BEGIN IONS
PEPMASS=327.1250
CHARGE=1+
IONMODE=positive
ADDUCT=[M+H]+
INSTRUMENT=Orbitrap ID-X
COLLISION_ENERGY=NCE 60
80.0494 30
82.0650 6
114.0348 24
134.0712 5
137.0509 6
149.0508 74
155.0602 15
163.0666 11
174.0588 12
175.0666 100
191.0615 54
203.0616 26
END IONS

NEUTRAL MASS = 326.1179
PRECURSOR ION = C17H16FN4O2+
FORMULA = C17H15FN4O2
GROUPS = amide; pyridine; pyrimidine; aryl fluoride
SMILES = c12c(nc3ccc(F)cn3c1=O)CCN(C(=O)Cn1cccc1)C2
